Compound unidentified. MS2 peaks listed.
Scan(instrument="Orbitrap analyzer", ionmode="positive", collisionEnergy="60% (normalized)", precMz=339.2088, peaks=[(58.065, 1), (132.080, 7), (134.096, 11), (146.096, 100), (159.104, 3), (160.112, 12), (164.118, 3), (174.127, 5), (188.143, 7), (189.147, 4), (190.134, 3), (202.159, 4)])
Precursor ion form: [M+H]+. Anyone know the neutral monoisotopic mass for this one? 338.2028. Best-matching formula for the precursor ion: C18H31N2O2S+. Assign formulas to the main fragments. 160.112 C11H14N+, 146.096 C10H12N+, 134.096 C9H12N+. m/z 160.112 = C11H14N+. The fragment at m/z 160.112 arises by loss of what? C7H17NO2S. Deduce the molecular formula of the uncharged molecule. C18H30N2O2S. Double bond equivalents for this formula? 5. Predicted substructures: aniline nitrogen; sulfonamide; benzene ring. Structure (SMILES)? CCCN1CCCc2cc(CCNS(=O)(=O)CC(C)C)ccc21.
